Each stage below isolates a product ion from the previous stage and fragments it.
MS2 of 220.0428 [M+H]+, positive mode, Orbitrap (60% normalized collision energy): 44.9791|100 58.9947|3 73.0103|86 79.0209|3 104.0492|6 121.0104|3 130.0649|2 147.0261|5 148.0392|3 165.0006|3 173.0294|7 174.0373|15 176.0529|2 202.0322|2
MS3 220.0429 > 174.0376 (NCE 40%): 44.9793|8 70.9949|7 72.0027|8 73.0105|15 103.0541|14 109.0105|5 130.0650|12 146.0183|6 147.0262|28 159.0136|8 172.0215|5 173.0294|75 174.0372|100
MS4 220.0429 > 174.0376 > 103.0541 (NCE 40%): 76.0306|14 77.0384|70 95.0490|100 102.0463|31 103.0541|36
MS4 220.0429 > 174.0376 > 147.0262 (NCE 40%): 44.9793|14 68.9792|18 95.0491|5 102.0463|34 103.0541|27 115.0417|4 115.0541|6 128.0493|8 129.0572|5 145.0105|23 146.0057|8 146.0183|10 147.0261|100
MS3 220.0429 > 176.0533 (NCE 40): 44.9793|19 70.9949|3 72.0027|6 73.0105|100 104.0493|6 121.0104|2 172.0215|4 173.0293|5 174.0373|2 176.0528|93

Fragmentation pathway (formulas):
C11H10NO2S+ -(CH2O2)-> C10H8NS+ -(CHN)-> C9H7S+
C11H10NO2S+ -(CO2)-> C10H10NS+
Question: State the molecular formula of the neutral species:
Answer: C11H9NO2S
Question: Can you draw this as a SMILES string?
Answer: Cc1cnc(-c2cccc(C(=O)O)c2)s1
